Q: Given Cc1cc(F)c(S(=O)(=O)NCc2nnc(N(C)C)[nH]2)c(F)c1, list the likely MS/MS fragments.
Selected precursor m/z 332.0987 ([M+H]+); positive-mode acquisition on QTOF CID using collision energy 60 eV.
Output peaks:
71.0616:100 95.0297:4 95.0617:3 97.0516:3 98.0593:2 98.0722:2 101.0202:5 107.0302:4 113.0828:16 115.0362:3 125.0826:49 127.0359:10 140.0938:7 143.0305:4
CCS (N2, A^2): 172.4
